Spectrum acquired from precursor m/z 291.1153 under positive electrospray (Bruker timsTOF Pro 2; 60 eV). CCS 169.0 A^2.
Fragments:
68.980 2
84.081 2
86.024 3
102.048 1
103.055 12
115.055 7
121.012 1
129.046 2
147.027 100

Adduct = [M+H]+
Formula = C15H18N2O2S
Smiles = CC1CC(O)CN1C(=O)NCc1cc2ccccc2s1
